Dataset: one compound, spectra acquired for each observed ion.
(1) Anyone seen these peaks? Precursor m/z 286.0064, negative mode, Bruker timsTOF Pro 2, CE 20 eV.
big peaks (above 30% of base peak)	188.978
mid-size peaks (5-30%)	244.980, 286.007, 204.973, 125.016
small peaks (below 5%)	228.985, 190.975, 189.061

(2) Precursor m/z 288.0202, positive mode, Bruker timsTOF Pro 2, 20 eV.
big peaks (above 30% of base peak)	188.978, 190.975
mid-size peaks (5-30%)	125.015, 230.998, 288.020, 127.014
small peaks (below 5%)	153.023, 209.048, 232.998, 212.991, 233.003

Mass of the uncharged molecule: 287.0137 from 286.0064 as [M-H]-; 287.0129 from 288.0202 as [M+H]+.
1. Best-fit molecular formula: C10H10ClN3O3S
2. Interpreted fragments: from the [M+H]+ precursor, 188.978 C7H6ClO2S+, 125.015 C7H6Cl+
3. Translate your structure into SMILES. Cc1ccc(S(=O)(=O)Nc2nonc2C)cc1Cl
